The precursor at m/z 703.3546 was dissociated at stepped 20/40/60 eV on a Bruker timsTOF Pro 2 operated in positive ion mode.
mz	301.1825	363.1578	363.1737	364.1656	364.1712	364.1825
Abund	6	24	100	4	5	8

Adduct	[2M+Na]+
Formula	C15H22F2N6O
Precursor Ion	C30H44F4N12NaO2+
